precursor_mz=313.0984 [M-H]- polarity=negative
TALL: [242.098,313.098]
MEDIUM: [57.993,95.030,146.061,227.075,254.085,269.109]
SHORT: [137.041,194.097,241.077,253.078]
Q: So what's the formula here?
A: C17H15FN2O3
Q: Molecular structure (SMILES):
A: Cn1cc(C=CC(=O)c2cccc(F)c2)cc1C=CC(=O)NO
Q: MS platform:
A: Orbitrap ID-X
Q: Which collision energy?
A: 20% (normalized)
